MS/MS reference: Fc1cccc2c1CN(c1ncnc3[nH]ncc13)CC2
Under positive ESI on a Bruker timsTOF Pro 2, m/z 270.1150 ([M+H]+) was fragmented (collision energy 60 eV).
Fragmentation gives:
strong (>30%): 109.0459 115.0552 119.0360 133.0461 148.0630
medium (5-30%): 93.0457 94.0405 120.0566 121.0517
weak (<5%): 83.0299 89.0389 172.0564
